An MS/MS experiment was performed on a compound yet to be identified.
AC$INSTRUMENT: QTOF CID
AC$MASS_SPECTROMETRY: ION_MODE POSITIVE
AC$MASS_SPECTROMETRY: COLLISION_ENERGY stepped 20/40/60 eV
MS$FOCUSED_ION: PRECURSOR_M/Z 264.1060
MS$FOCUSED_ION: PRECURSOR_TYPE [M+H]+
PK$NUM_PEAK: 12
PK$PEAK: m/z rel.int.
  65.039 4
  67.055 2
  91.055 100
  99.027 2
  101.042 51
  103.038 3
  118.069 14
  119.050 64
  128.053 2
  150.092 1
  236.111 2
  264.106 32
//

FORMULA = C14H17NO2S
SMILES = O=C(NCC1CCSC1)C1Cc2ccccc2O1
NAME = N-[(thiolan-3-yl)methyl]-2,3-dihydro-1-benzofuran-2-carboxamide
